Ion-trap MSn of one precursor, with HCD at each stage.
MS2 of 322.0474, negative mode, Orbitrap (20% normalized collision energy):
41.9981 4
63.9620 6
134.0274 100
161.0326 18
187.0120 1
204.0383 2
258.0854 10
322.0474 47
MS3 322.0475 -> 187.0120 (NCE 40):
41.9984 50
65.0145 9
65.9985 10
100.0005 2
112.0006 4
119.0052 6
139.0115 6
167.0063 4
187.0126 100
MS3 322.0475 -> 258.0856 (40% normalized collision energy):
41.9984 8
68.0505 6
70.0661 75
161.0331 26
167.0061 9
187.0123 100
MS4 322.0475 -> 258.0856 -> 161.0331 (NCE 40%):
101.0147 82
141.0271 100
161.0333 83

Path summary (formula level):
C11H11F3N3O3S- -(C4H9NO2S)-> C7H2F3N2O-
C11H11F3N3O3S- -(O2S)-> C11H11F3N3O- -(C5H7NO)-> C6H4F3N2-
Adduct	[M-H]-
Formula	C11H12F3N3O3S
Smiles	O=C(Nc1ccc(C(F)(F)F)nc1)N1CCS(=O)(=O)CC1
